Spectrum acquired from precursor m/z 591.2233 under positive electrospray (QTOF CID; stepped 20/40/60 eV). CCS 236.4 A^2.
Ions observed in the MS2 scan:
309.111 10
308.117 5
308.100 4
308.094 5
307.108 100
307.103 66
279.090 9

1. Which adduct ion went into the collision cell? [2M+Na]+
2. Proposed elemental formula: C16H16N2O3
